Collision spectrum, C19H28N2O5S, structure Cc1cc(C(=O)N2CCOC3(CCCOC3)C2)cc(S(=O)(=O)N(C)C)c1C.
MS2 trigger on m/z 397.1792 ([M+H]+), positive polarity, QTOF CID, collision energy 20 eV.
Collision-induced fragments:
397.180 -- 100 C19H29N2O5S+, 379.168 -- 2 C19H27N2O4S+, 313.122 -- 32 C14H21N2O4S+, 301.122 -- 6 C13H21N2O4S+, 284.095 -- 4 C13H18NO4S+, 240.069 -- 50 C11H14NO3S+, 140.107 -- 3 C8H14NO+, 97.065 -- 46 C6H9O+
